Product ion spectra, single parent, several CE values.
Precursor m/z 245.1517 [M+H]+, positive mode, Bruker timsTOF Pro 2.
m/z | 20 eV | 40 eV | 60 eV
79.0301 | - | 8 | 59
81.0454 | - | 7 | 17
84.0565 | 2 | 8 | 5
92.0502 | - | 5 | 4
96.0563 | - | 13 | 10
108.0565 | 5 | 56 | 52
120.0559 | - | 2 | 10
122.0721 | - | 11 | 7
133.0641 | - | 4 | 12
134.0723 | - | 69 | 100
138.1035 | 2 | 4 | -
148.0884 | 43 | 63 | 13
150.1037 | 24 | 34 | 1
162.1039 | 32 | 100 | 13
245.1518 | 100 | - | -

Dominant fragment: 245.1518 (C12H17N6+) at low energy, 134.0723 (C7H8N3+) at high energy.
Fragments: 162.1039 C9H12N3+; 150.1037 C8H12N3+; 148.0884 C8H10N3+; 134.0723 C7H8N3+; 133.0641 C7H7N3+; 122.0721 C6H8N3+; 120.0559 C6H6N3+; 108.0565 C5H6N3+
Formula: C12H16N6
Smiles: Cc1nc(C2CCCCN2c2ncccn2)n[nH]1
